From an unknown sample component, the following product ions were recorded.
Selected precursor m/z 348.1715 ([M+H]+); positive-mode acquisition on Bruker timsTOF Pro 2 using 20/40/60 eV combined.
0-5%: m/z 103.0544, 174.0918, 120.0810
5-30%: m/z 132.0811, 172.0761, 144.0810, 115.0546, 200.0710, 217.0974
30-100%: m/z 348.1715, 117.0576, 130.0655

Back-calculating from [M+H]+, 348.1715 - 1.0073 yields a neutral mass of 347.1642 Da.
Accurate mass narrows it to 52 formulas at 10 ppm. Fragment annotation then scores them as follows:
C18H22FN3O3 -0.9 ppm, 100%
C21H21N3O2 +2.4 ppm, 100%
C18H25N3O2S -7.3 ppm, 100%
Coverage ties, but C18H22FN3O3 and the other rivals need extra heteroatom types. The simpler C21H21N3O2 is right (+2.4 ppm; RDBE 13).
Assigned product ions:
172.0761 C11H10NO+, loss of C10H12N2O
144.0810 C10H10N+, loss of C11H12N2O2
132.0811 C9H10N+, loss of C12H12N2O2
130.0655 C9H8N+, loss of C12H14N2O2
117.0576 C8H7N+, loss of C13H15N2O2
Each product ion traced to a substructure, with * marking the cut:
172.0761 *c1c(C)c(=O)n(C)c2ccccc12
132.0811 *CC1CC1c1cccnc1
130.0655 *CC1CC1c1cccnc1
117.0576 *C1CC1c1cccnc1
The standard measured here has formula C21H21N3O2 and structure Cc1c(C(=O)NCC2CC2c2cccnc2)c2ccccc2n(C)c1=O.
